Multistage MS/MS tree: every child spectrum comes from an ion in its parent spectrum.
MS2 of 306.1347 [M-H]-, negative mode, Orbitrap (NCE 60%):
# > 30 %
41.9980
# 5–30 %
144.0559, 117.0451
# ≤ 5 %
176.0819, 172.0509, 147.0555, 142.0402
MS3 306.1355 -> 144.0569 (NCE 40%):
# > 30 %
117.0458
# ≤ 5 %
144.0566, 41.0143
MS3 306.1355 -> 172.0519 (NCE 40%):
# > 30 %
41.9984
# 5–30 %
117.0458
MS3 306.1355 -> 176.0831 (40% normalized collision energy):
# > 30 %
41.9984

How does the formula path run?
C17H16N5O- -(C9H10N2O)-> C8H6N3-
C17H16N5O- -(C8H10N2)-> C9H6N3O-
C17H16N5O- -(C8H6N2)-> C9H10N3O-
From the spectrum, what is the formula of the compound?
C17H17N5O
Annotation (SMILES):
C1(c2nc(C)cc(C(=O)NCc3nc4ccccc4[nH]3)n2)CC1
